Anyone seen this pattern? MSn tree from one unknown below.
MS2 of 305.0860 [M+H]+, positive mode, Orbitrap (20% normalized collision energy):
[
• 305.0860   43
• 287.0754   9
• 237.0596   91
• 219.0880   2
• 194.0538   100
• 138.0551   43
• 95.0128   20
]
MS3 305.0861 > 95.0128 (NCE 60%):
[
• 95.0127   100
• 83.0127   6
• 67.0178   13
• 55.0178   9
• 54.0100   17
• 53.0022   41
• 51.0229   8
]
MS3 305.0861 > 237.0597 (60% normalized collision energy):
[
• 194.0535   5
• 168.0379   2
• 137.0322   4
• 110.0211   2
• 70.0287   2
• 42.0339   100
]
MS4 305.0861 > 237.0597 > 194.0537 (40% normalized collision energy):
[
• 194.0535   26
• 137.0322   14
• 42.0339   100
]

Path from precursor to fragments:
C11H12F3N4O3+ -(C6H9F3N4O)-> C5H3O2+
C11H12F3N4O3+ -(C4H4O)-> C7H8F3N4O2+ -(CHNO)-> C6H7F3N3O+
Question: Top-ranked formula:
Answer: C11H11F3N4O3
Question: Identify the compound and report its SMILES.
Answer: Cn1c(C(F)(F)F)nn(CCNC(=O)c2ccco2)c1=O
